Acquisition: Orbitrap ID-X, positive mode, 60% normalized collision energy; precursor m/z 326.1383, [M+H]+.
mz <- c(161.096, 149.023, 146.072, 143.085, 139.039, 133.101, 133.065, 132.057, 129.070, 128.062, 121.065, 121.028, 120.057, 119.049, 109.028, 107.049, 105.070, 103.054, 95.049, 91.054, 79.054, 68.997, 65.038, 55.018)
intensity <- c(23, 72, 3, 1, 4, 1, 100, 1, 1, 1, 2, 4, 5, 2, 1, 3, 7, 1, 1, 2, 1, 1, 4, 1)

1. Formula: C19H19NO4
2. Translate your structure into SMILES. CC(Cc1ccc2c(c1)CCO2)NC(=O)c1ccc2c(c1)OCO2
